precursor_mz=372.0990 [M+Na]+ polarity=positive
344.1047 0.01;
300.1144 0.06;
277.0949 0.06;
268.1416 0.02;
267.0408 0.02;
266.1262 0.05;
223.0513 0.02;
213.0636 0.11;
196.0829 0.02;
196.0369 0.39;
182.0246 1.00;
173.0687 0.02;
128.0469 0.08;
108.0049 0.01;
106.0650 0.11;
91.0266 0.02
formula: C16H19N3O4S
fragments: 213.0636 C10H10N2NaO2+, 196.0369 C10H7NNaO2+, 182.0246 C6H9NNaO2S+
class: Lactams / Beta lactams
np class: Amino acids and Peptides / β-lactams / Penicillins
smiles: CC1(C)SC2C(NC(=O)C(N)c3ccccc3)C(=O)N2C1C(=O)O
name: Ampicillin
reported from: Streptomyces niveus, Streptomyces koyangensis, Streptomyces hygroscopicus, Streptomyces albidoflavus
instrument: Orbitrap ID-X
collision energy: NCE 30
